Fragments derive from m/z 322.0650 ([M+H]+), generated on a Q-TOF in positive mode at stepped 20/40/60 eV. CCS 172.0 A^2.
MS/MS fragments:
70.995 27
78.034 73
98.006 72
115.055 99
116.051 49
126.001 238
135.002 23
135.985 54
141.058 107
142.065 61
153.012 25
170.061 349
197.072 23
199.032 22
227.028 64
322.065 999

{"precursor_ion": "C17H12N3O2S+", "formula": "C17H11N3O2S", "rdbe": "14", "smiles": "c1c(Oc2ccccn2)cccc1Oc1ncnc2ccsc12", "name": "2-(3-{thieno[3,2-d]pyrimidin-4-yloxy}phenoxy)pyridine"}
